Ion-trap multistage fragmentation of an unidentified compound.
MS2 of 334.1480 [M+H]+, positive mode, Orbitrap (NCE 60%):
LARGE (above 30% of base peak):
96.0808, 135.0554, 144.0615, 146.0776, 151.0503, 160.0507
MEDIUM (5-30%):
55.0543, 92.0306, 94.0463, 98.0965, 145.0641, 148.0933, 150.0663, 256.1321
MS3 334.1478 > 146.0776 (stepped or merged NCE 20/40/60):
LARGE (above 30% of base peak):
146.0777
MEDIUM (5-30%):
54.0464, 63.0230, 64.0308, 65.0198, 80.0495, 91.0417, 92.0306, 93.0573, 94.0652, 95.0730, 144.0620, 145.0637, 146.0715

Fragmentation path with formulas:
C16H18F2N5O+ -(C9H8N4O)-> C7H10F2N+
{"formula": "C16H17F2N5O", "smiles": "FC(F)CN1CCC(c2nc(-c3ccn4cncc4c3)no2)CC1"}
